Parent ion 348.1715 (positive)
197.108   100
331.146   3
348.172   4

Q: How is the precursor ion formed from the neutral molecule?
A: [M+H]+
Q: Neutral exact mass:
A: 347.1634
Q: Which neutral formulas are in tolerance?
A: C15H27Cl2N5 (-0.4 ppm), C21H21N3O2 (+2.4 ppm), C19H20F3N3 (+9.5 ppm); 52 CHNOPSFCl formulas within 10 ppm
Q: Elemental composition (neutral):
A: C21H21N3O2
Q: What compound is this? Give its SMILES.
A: c1ccccc1-n1nc(COc2ccccc2CC(N)=O)c2c1CCC2
Q: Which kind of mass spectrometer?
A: Bruker timsTOF Pro 2
Q: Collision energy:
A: 20 eV
Q: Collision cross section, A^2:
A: 182.0
